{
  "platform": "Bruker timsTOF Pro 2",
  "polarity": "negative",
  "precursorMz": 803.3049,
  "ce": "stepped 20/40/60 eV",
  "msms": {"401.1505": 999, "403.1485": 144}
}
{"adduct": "[2M-H]-", "formula": "C19H23ClN6O2"}
